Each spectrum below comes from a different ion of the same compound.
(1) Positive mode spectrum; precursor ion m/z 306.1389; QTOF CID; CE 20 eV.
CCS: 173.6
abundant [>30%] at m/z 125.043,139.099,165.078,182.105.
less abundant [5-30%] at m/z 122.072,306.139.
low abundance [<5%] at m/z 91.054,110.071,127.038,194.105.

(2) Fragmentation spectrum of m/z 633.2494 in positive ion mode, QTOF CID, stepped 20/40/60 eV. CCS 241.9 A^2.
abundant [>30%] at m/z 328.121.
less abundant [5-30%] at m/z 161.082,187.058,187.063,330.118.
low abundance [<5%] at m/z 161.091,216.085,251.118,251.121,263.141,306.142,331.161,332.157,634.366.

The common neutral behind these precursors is 305.1316 from 306.1389 as [M+H]+; 305.1301 from 633.2494 as [2M+Na]+.
FORMULA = C14H19N5OS
FRAGMENTS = from the [M+H]+ precursor, 182.105 C7H12N5O+, 165.078 C7H9N4O+, 139.099 C6H11N4+, 125.043 C7H9S+, 122.072 C6H8N3+
SMILES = n1nc(CNC(=O)NCc2ccc(CC)s2)n2c1CCC2
NAME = 3-[(5-ethylthiophen-2-yl)methyl]-1-({5H,6H,7H-pyrrolo[2,1-c][1,2,4]triazol-3-yl}methyl)urea
